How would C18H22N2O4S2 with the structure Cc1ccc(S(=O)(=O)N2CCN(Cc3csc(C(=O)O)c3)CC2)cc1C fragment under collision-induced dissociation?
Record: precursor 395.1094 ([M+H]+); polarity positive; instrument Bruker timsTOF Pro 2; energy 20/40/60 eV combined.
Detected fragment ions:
83.061[60]  84.069[30]  97.011[97]  122.990[34]  141.001[999]  184.043[42]  253.101[23]  395.110[375]
Collision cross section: 195.6
